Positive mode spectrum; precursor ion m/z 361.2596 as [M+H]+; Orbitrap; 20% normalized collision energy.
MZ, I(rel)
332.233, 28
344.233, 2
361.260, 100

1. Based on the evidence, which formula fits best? C20H32N4O2
2. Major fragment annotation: 332.233 C19H30N3O2+
3. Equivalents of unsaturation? 7
4. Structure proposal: CC(C(=O)N(C)C1CCCCC1)n1cnc2c1CCNC21CCOCC1
